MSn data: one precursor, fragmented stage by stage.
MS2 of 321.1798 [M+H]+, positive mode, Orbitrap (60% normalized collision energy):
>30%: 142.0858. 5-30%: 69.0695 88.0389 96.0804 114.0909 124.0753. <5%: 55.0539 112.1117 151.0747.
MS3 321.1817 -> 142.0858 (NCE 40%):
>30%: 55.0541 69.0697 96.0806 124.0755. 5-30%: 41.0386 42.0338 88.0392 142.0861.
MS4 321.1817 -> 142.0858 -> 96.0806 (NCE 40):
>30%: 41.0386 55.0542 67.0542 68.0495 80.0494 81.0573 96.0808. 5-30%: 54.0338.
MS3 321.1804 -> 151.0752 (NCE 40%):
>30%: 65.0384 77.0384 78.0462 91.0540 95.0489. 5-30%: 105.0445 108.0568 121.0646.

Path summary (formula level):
C17H25N2O4+ -(C10H13NO2)-> C7H12NO2+ -(CH2O2)-> C6H10N+
C17H25N2O4+ -(C8H14N2O2)-> C9H11O2+
Provide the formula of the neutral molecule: C17H24N2O4
SMILES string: O=C(O)C(CC(=O)Nc1ccc(OCC)cc1)N1CCCCC1
